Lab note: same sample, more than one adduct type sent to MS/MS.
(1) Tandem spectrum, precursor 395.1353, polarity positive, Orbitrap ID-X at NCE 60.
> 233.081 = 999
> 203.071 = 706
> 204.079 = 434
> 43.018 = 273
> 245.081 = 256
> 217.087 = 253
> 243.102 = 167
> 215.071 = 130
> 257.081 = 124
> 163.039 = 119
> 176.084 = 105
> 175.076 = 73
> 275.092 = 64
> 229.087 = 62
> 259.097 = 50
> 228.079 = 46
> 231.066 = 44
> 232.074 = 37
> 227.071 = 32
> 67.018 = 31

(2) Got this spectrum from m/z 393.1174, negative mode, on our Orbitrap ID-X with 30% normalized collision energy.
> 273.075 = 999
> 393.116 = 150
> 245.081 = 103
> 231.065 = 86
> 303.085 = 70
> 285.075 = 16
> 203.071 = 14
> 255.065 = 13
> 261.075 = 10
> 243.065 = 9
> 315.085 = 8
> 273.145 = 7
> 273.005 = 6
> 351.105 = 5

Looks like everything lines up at 394.1280 from 395.1353 as [M+H]+; 394.1247 from 393.1174 as [M-H]- neutral.
Question: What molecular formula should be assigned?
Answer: C19H22O9
Question: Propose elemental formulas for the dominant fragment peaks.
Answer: from the [M-H]- precursor, 303.085 C16H15O6-, 273.075 C15H13O5-, 245.081 C14H13O4-, 231.065 C13H11O4-
Question: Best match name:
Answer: Aloeresin B
Question: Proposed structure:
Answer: C(O)C1OC(c2c(O)cc(C)c3c(=O)cc(CC(C)=O)oc23)C(O)C(O)C1O
